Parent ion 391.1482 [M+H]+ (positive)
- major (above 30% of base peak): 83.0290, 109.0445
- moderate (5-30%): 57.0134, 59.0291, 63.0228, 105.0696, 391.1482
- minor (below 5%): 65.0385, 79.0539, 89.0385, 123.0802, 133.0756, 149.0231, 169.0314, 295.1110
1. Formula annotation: C20H23FN2O3S
2. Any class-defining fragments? 109.0445 = fluorobenzyl
3. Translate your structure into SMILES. Cc1ccc(S(=O)(=O)NCC2CC(=O)N(Cc3ccc(F)cc3)C2)c(C)c1
4. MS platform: Orbitrap ID-X, MSn scans merged into one pseudo-MS2
5. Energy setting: stepped or merged NCE 20/30/40/60
